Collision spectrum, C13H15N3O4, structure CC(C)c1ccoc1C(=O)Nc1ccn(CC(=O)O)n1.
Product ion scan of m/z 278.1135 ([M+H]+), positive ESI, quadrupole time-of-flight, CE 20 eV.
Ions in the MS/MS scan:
mz <- c(69.0343, 93.0706, 111.0810, 122.0354, 137.0603, 168.0409, 232.1088, 260.1035, 278.1144)
intensity <- c(4, 5, 63, 34, 4, 51, 12, 48, 100)
assignment <- c("C4H5O+", "C7H9+", "C7H11O+", "C5H4N3O+", "C8H9O2+", "C6H6N3O3+", "C12H14N3O2+", "C13H14N3O3+", "C13H16N3O4+")
